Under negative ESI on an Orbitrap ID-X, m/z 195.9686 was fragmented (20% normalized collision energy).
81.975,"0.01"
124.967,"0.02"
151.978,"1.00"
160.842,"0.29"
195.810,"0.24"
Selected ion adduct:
[M-H]-
Elemental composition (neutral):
C5H2F3NO2S
